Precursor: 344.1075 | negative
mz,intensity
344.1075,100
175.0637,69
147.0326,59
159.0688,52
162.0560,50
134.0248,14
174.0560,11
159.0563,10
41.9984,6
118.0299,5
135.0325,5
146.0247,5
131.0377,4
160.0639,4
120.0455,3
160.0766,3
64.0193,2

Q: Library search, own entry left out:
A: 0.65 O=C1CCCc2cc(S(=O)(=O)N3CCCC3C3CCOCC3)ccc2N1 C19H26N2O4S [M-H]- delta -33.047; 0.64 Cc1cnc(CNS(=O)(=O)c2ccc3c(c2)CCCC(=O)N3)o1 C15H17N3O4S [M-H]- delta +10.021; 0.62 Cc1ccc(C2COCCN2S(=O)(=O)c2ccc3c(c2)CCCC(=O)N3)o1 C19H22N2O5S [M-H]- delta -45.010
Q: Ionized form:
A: [M-H]-
Q: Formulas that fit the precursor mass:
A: C17H19N3O3S (+0.2 ppm), C17H16F5NO (-1.2 ppm), C10H13F6N7 (+3.2 ppm), C14H17F6NO2 (-4.6 ppm); 36 CHNOPSFCl formulas within 5 ppm
Q: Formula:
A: C17H19N3O3S
Q: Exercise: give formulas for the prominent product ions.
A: 159.0688 C10H9NO-, 131.0377 C8H5NO-, 120.0455 C7H6NO-, 118.0299 C7H4NO-, 41.9984 CNO-
Q: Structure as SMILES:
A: CN(Cc1cccnc1)S(=O)(=O)c1ccc2c(c1)CCCC(=O)N2
Q: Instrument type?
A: Orbitrap ID-X, MSn scans merged into one pseudo-MS2
Q: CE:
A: stepped or merged NCE 20/40/45/60
